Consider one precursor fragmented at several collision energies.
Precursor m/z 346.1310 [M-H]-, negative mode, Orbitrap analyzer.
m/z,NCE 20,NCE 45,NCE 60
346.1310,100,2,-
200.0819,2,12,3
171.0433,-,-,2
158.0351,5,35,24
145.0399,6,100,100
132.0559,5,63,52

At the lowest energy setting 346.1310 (C19H16N5O2-) is the base peak; at the highest, 145.0399 (C8H5N2O-) is.
MS2 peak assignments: 200.0819 C11H10N3O-, 158.0351 C8H4N3O-, 145.0399 C8H5N2O-, 132.0559 C7H6N3-
Q: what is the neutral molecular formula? C19H17N5O2
Inferred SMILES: CCC(C(=O)Nc1nc2ccccc2[nH]1)n1cnc2ccccc2c1=O
